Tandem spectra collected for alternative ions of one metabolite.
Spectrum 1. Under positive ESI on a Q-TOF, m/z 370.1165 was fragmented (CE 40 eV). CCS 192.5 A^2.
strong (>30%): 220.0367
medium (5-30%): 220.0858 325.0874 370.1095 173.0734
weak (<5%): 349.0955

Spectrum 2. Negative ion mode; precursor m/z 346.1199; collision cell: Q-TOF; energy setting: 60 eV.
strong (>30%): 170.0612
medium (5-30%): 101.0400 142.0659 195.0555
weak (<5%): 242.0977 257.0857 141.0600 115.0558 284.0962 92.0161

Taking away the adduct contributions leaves 347.1273 from 370.1165 as [M+Na]+, 347.1272 from 346.1199 as [M-H]-.
- Which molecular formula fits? C20H17N3O3
- Main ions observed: from the [M+Na]+ precursor, 220.0367 C12H7NNaO2+
- 2D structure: NC(=O)C(NC(=O)c1ccc(-c2ccccc2)[nH]c1=O)c1ccccc1
